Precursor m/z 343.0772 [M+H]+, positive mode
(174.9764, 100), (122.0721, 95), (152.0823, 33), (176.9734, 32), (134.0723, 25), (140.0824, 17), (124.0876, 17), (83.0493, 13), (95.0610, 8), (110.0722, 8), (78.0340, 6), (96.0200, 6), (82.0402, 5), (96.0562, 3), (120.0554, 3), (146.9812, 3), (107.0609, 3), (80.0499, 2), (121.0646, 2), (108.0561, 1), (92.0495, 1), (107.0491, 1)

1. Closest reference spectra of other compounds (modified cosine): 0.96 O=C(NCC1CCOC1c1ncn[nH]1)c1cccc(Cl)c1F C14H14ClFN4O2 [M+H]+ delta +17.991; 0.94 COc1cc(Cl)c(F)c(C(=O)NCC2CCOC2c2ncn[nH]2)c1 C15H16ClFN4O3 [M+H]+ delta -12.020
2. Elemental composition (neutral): C14H13ClF2N4O2
3. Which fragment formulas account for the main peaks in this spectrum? 174.9764 C7H2ClF2O+, 152.0823 C7H10N3O+, 83.0493 C5H7O+, 82.0402 C3H4N3+, 78.0340 C5H4N+
4. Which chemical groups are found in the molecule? amide; benzene ring; aryl fluoride; aryl chloride
5. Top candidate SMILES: O=C(NCC1CCOC1c1ncn[nH]1)c1c(F)ccc(F)c1Cl
6. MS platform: Bruker timsTOF Pro 2
7. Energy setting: 40 eV
8. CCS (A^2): 171.3
